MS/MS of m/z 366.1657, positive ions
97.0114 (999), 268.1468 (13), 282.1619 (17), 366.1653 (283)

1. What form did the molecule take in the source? [M+H]+
2. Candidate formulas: C10H23N9O4S (-2.6 ppm), C18H24FN3O2S (+3.0 ppm), C16H26F2NO4P (+4.6 ppm), C13H25ClFN7S (+5.3 ppm), C13H27N5O3S2 (+7.9 ppm); 68 CHNOPSFCl formulas within 10 ppm
3. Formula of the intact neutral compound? C18H24FN3O2S
4. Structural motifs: amide, tertiary amine, pyrrolidine, thiophene
5. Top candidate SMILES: C(=O)(Cc1c(C)noc1C)N(C)CC1CC(F)CN1Cc1cccs1
6. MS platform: Bruker timsTOF Pro 2
7. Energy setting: 20/40/60 eV combined
8. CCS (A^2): 181.3
